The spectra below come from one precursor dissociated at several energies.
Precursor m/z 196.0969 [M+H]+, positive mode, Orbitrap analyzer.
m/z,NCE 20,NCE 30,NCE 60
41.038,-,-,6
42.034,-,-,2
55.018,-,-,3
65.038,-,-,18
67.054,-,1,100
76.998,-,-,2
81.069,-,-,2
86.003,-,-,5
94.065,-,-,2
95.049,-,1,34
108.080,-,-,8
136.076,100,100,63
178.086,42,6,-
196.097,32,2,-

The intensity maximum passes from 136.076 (C8H10NO+) at low energy to 67.054 (C5H7+) at high energy.
Determine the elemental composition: C10H13NO3
Translate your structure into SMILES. Cc1nc2c(o1)CCCC2CC(=O)O
